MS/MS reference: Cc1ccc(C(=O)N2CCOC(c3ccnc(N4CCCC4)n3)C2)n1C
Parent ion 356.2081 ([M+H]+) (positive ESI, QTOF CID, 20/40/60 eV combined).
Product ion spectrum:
122.0607 100 C7H8NO+
356.2092 57 C19H26N5O2+
165.1030 46 C9H13N2O+
192.1140 27 C10H14N3O+
150.0666 11 C7H8N3O+
261.1351 10 C13H17N4O2+
94.0656 5 C6H8N+
190.0977 3 C10H12N3O+
CCS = 188.0
